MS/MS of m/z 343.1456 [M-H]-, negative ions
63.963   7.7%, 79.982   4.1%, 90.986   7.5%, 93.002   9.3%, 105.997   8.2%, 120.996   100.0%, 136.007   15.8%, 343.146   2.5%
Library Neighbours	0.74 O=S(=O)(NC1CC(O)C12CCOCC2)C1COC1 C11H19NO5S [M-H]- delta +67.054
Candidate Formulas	C14H24N4O4S (+3.1 ppm), C12H26F2N4OS2 (+3.7 ppm), C9H25ClN8O2S (+5.5 ppm), C16H28ClF3S (-6.9 ppm), C16H25ClN2O4 (+7.5 ppm); 61 CHNOPSFCl formulas within 10 ppm
Formula	C14H24N4O4S
Smiles	N(CC1OCCN(CC)C1c1ccnn1C)S(=O)(=O)C1COC1
Instrument	Bruker timsTOF Pro 2
Collision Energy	40 eV
Ccs	178.9
